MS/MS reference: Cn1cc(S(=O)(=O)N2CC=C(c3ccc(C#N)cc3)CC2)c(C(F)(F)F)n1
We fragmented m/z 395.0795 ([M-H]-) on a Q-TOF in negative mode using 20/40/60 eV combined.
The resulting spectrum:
68.9962 | 22 = CF3- / 106.0019 | 22 / 109.0201 | 73 = C5H2FN2- / 109.0255 | 22 / 134.0096 | 22 / 149.0325 | 999 = C5H4F3N2- / 212.9947 | 473 = C5H4F3N2O2S- / 395.0781 | 305 = C17H14F3N4O2S-
